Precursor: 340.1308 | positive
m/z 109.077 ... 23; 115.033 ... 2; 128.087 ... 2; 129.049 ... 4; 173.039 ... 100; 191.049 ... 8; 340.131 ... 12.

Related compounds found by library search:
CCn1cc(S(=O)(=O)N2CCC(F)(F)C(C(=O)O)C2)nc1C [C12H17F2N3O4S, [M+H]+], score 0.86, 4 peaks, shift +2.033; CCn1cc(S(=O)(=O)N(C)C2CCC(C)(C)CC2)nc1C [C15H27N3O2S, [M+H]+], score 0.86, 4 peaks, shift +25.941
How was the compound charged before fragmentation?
[M+H]+
Proposed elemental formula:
C13H20F3N3O2S
SMILES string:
CCn1cc(S(=O)(=O)N2CCC(C(F)(F)F)C2(C)C)nc1C
Instrument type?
Bruker timsTOF Pro 2
Energy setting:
40 eV
Collision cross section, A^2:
170.7
